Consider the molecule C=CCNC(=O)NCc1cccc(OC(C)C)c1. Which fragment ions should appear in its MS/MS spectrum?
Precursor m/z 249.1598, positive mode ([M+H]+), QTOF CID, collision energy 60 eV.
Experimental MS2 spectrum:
77.0390=1.00, 79.0545=0.18, 81.0337=0.02, 107.0496=0.45
